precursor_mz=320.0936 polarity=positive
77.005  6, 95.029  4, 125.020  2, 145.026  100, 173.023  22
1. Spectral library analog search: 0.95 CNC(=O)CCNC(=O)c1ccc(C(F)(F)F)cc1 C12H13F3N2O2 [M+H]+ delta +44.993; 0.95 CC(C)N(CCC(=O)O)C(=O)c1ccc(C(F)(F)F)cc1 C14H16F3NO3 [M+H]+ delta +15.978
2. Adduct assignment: [M+H]+
3. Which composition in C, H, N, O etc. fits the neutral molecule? C14H16F3NO2S
4. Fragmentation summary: 145.026 C7H4F3+, 77.005 C2H5OS+
5. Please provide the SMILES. CC1(C)CN(C(=O)c2cccc(C(F)(F)F)c2)CCS1=O
6. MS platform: Bruker timsTOF Pro 2
7. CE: 60 eV
8. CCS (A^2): 167.7
